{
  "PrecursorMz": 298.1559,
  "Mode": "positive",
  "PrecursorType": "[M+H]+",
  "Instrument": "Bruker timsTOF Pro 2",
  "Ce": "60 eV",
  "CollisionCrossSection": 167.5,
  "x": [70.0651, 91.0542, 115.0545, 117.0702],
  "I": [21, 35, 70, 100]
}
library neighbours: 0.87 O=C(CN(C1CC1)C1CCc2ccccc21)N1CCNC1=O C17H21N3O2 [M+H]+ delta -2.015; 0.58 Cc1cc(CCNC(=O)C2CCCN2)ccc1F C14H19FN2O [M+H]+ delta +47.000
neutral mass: 297.1477
formula: C17H19N3O2
precursor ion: C17H20N3O2+
fragments: 117.0702 C9H9+; 115.0545 C9H7+; 91.0542 C7H7+
groups: amide, benzene ring, pyrrolidine
smiles: Cc1nc(C2CCCN2C(=O)C2CCc3ccccc32)no1
